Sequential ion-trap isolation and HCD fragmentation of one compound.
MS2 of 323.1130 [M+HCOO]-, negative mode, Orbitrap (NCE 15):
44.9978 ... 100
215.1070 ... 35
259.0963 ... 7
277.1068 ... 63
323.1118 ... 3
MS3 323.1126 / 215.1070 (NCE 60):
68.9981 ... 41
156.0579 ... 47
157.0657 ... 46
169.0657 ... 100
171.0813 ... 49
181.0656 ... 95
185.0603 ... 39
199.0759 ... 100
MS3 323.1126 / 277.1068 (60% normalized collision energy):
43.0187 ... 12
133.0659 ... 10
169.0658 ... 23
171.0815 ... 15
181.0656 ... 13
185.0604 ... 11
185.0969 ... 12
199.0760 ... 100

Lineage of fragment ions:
C16H19O7-, minus C2H4O5 gives C14H15O2-
C16H19O7-, minus CH2O2 gives C15H17O5-
Question: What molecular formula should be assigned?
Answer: C15H18O5
Question: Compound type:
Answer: Lactones / Gamma butyrolactones
Question: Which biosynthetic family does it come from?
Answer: Terpenoids > Sesquiterpenoids > Guaiane sesquiterpenoids
Question: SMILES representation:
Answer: CC1=C2C(=O)C=C(CO)C2C2OC(=O)C(C)C2C(O)C1
Question: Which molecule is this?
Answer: 11beta,13-Dihydrolactucin
Question: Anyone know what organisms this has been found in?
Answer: Cichorium intybus, Cichorium endivia, Lactuca sativa, Cichorium pumilum and others
